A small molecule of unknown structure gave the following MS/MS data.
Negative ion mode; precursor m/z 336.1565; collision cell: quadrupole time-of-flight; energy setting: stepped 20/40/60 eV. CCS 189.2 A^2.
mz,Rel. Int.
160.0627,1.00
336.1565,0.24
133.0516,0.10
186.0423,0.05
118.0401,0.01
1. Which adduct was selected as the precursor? [M-H]-
2. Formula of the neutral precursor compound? C17H19N7O
3. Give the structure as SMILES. CN(C)c1cccc(CNC(=O)Nc2cnn(-c3ncccn3)c2)c1
